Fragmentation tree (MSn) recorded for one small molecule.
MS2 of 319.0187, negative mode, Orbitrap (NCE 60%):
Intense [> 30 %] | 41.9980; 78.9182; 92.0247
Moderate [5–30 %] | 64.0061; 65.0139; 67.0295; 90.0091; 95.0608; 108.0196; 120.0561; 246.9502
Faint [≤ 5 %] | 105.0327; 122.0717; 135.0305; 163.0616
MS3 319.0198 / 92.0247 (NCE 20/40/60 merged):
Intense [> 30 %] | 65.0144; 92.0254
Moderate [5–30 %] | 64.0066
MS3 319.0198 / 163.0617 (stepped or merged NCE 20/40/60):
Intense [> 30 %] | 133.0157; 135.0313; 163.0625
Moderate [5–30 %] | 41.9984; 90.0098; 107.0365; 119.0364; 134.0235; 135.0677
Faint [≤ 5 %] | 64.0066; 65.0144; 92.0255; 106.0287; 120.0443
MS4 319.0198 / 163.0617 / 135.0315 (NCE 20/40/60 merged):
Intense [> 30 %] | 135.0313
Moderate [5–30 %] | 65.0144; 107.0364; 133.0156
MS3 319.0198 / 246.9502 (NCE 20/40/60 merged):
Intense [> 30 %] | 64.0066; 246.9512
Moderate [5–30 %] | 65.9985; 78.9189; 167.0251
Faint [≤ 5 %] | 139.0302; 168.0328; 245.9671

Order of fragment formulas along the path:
C13H12BrN4O-, minus C9H10BrNO gives C4H2N3-
C13H12BrN4O-, minus C6H5Br gives C7H7N4O-, minus C2H4 gives C5H3N4O-
- What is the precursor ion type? [M-H]-
- Write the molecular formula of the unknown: C13H13BrN4O
- Enter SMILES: CCn1cc(C=NNC(=O)c2ccc(Br)cc2)cn1
